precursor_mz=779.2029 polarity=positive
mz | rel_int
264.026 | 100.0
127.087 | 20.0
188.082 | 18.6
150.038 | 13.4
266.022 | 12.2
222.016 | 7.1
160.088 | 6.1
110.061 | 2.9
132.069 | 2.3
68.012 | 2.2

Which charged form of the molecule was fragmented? [2M+H]+
Calc. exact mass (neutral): 389.0980
Give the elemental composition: C17H19N5O2S2
What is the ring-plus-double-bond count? 11
Compound: 2-({5-[(2-methylphenyl)amino]-1,3,4-thiadiazol-2-yl}sulfanyl)-N-[3-(propan-2-yl)-1,2-oxazol-5-yl]acetamide
Report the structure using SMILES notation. c1(NC(=O)CSc2nnc(Nc3ccccc3C)s2)cc(C(C)C)no1
Which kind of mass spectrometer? Bruker timsTOF Pro 2
Which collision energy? 60 eV
CCS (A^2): 263.5
